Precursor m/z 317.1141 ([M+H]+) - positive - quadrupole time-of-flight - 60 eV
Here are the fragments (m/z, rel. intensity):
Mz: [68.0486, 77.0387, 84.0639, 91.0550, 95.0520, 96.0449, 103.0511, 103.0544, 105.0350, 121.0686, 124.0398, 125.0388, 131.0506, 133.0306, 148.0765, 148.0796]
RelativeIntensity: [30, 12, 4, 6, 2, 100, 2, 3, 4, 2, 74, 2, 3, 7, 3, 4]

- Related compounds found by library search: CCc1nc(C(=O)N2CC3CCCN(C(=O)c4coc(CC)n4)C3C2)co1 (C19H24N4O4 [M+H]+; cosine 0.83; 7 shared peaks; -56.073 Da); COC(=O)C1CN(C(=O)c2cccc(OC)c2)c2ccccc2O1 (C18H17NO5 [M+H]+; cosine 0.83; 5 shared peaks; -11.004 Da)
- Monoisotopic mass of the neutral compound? 316.1059
- Formulas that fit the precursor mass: C16H16N2O5 (+2.9 ppm), C16H19ClF2O2 (+8.4 ppm), C15H19F2O3P (+9.0 ppm); 59 CHNOPSFCl formulas within 10 ppm
- Deduce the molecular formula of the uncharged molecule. C16H16N2O5
- Which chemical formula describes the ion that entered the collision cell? C16H17N2O5+
- Key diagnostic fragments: 91.0550 = benzyl/tropylium; 77.0387 = phenyl
- Structural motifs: carboxylic acid, amide, benzene ring
- Putative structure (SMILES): Cc1noc(C(=O)N2CCOc3ccccc3C2C(=O)O)c1C
